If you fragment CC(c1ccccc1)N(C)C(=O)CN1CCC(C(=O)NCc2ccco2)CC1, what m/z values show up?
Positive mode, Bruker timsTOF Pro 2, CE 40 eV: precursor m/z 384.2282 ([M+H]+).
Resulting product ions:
|m/z (Th)|I(rel)|
|:-:|:-:|
|81.0338|29|
|96.0815|11|
|98.0973|2|
|105.0705|37|
|112.0767|2|
|124.0767|9|
|126.0921|31|
|153.1026|6|
|155.1184|5|
|178.0874|3|
|183.1135|22|
|221.1290|100|
Ion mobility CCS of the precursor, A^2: 202.2
